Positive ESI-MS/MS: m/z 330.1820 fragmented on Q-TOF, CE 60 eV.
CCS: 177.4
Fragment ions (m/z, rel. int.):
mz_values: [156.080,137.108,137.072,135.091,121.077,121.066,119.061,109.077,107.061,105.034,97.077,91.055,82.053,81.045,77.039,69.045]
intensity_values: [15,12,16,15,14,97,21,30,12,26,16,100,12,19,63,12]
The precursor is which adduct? [M+H-H2O]+. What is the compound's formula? C18H25N3O4. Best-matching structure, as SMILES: O1CCOc2c1cccc2C(=O)N1CCN(C(=O)N(C)C)CC1(C)C. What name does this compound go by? 4-(2,3-dihydro-1,4-benzodioxine-5-carbonyl)-N,N,3,3-tetramethylpiperazine-1-carboxamide.
